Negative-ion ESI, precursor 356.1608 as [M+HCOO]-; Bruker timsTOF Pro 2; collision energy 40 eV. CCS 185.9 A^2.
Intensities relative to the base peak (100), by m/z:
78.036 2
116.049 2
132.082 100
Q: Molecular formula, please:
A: C18H21N3O2
Q: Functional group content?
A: urea; benzene ring; pyridine; morpholine
Q: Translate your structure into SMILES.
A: CC(NC(=O)N1CCOCC1c1ccccc1)c1cccnc1
